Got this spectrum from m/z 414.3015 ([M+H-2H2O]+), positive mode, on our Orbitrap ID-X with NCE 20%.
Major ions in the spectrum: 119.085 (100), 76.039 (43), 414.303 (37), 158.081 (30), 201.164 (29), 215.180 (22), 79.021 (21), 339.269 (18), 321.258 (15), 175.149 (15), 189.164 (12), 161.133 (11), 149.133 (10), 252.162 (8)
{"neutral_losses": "C2H5NO2 (glycine) to 339.269", "formula": "C26H43NO5", "np_class": "Terpenoids > Steroids", "smiles": "CC(CCC(=O)NCC(=O)O)C1CCC2C3C(O)CC4CC(O)CCC4(C)C3CCC12C"}
